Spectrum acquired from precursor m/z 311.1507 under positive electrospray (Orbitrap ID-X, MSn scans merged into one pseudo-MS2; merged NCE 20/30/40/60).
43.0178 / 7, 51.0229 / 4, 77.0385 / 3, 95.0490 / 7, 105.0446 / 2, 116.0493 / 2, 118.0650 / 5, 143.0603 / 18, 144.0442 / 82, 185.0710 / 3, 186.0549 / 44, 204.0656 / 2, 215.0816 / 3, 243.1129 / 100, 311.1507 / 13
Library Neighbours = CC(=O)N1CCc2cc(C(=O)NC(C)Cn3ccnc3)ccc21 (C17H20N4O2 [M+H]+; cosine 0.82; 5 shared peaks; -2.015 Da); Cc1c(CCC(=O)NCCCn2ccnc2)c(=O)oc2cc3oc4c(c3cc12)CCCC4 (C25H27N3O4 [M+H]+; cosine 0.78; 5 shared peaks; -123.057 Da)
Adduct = [M+H]+
Neutral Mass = 310.1430
Candidate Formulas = C17H18N4O2 (+1.4 ppm), C17H26OS2 (+3.0 ppm), C16H23ClN2O2 (-4.5 ppm); 16 CHNOPSFCl formulas within 5 ppm
Formula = C17H18N4O2
Fragments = 243.1129 C14H15N2O2+; 186.0549 C11H8NO2+; 144.0442 C9H6NO+; 143.0603 C9H7N2+; 118.0650 C8H8N+; 43.0178 C2H3O+
Groups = amide; benzene ring; imidazole
Smiles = Cc1onc(-c2ccccc2)c1C(=O)NCCCn1ccnc1
Name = N-[3-(1H-imidazol-1-yl)propyl]-5-methyl-3-phenyl-1,2-oxazole-4-carboxamide
